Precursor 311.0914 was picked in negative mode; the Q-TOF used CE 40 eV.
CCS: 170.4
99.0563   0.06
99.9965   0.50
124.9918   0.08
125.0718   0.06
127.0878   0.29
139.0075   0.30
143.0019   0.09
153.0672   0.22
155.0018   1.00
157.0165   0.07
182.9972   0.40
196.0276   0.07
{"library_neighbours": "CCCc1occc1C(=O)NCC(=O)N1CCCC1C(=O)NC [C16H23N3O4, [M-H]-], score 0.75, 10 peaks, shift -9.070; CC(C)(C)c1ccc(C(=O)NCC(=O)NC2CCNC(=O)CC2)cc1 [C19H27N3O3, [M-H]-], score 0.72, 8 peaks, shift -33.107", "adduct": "[M-H]-", "neutral_mass": "312.0989", "candidate_formulas": "C13H17ClN4O3 (-0.8 ppm), C11H22ClN2O4P (-6.1 ppm), C9H13ClN10O (+7.8 ppm), C16H21FOS2 (-10.0 ppm); 57 CHNOPSFCl formulas within 10 ppm", "formula": "C13H17ClN4O3", "groups": "amide, pyrrolidine, aryl chloride", "smiles": "CNC(=O)C1CCCN1C(=O)CNC(=O)c1cc(Cl)c[nH]1", "name": "4-chloro-N-{2-[2-(methylcarbamoyl)pyrrolidin-1-yl]-2-oxoethyl}-1H-pyrrole-2-carboxamide"}
